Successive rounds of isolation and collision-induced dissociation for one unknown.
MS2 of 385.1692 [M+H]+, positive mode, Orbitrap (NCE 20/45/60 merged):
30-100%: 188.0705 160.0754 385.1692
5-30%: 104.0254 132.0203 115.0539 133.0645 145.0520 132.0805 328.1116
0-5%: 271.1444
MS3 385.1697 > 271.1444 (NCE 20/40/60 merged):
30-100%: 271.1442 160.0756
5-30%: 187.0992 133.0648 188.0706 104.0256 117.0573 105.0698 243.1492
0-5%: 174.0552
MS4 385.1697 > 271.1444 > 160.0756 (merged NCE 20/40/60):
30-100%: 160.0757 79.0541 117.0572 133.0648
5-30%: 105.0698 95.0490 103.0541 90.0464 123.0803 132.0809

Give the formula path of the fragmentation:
C20H25N4O2S+ -(C4H6N2S)-> C16H19N2O2+ -(C6H9NO)-> C10H10NO+
- Best-fit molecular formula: C20H24N4O2S
- Can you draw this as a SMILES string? Cc1csc(N2CCN(C(=O)c3ccc(C(=O)NC4CC4)cc3)CC2C)n1
